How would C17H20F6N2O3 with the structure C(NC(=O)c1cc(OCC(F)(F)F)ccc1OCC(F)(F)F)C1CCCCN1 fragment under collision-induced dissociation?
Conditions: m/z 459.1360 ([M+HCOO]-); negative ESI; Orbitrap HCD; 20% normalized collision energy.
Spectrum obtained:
44.9979 999
270.1003 271
290.1064 348
353.1108 320 C17H16F3N2O3-
373.1169 416 C17H17F4N2O3-
393.1230 51 C17H18F5N2O3-
413.1295 123 C17H19F6N2O3-
